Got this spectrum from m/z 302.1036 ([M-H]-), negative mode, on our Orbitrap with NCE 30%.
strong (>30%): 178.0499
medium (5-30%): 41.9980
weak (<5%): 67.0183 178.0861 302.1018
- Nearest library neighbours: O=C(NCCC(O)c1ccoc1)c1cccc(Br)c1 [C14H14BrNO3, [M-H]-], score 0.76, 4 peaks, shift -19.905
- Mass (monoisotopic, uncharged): 303.1107
- Determine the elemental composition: C16H17NO5
- Best-matching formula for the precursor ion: C16H16NO5-
- Anyone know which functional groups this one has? ester; amide; alcohol; methoxy; benzene ring; furan
- Elucidated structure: COC(=O)c1ccc(C(=O)NCCC(O)c2ccco2)cc1
